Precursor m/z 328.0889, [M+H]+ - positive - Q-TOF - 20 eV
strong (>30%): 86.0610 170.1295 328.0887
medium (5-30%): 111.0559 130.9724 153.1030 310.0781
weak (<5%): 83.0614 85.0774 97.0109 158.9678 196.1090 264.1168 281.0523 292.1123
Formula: C14H18ClN3O2S
Groups: amide; thiophene; aryl chloride
Smiles: CC(C)c1noc(CCCNC(=O)Cc2ccc(Cl)s2)n1
